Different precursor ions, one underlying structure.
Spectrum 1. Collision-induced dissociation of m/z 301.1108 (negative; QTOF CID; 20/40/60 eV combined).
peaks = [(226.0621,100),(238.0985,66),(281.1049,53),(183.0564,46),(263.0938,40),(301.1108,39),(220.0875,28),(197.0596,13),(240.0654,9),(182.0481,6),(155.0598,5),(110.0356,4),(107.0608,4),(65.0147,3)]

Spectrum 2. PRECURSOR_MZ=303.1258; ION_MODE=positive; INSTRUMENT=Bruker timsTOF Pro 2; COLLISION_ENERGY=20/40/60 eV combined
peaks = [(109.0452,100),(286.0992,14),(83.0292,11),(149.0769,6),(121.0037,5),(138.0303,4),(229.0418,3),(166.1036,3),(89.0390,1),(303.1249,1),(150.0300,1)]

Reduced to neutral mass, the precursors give 302.1181 from 301.1108 as [M-H]-; 302.1185 from 303.1258 as [M+H]+.
{"formula": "C15H15FN4O2", "fragments": "from the [M+H]+ precursor, 286.0992 C15H13FN3O2+, 149.0769 C10H10F+, 138.0303 C5H4N3O2+, 121.0037 C5HN2O2+, 109.0452 C7H6F+", "smiles": "c1(CN(C(=O)c2cc(C(N)=O)[nH]n2)C2CC2)ccccc1F"}
